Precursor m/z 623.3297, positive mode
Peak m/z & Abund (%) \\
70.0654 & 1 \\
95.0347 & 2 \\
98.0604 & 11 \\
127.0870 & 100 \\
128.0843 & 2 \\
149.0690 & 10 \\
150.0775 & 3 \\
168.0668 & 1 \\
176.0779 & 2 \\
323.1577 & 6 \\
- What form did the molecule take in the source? [2M+Na]+
- Formula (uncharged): C15H20N6O
- Annotate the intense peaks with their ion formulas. 323.1577 C15H20N6NaO+, 149.0690 C6H10N2NaO+, 127.0870 C6H11N2O+, 98.0604 C5H8NO+
- Annotation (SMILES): Cc1cccc(C)c1-n1nnnc1CN1CCC(C(N)=O)C1
- Identify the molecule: 1-{[1-(2,6-dimethylphenyl)-1H-1,2,3,4-tetrazol-5-yl]methyl}pyrrolidine-3-carboxamide
- MS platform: Bruker timsTOF Pro 2
- Energy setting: 60 eV
- CCS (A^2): 242.1
